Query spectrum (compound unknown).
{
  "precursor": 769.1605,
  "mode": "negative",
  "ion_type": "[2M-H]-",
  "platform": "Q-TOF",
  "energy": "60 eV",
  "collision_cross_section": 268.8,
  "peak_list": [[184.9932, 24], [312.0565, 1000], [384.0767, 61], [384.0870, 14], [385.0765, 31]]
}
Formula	C18H21Cl2NO4
Smiles	O=C(O)CCN(C(=O)C1CC1c1ccc(Cl)cc1Cl)C1CCOCC1
